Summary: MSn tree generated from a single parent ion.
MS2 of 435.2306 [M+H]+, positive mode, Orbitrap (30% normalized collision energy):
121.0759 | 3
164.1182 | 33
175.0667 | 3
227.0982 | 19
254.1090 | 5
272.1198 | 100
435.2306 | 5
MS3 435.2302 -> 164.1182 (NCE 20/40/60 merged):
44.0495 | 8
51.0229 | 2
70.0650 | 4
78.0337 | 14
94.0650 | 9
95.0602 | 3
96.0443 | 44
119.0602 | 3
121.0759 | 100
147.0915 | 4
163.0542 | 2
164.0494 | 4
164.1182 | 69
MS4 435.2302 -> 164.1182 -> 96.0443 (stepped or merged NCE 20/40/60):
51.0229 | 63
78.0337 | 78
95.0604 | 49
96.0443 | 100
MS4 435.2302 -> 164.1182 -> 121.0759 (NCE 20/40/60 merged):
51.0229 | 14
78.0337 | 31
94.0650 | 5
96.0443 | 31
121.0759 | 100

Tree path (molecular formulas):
C24H28FN6O+ -(C15H14FN3O)-> C9H14N3+ -(C2H5N)-> C7H9N2+
Anyone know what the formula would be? C24H27FN6O. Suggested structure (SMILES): O=C(c1cnn(-c2cccc(F)c2)c1C1CCNCC1)N1CCN(c2ccccn2)CC1. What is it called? 1-[1-(3-FLUOROPHENYL)-5-(PIPERIDIN-4-YL)-1H-PYRAZOLE-4-CARBONYL]-4-(PYRIDIN-2-YL)PIPERAZINE.
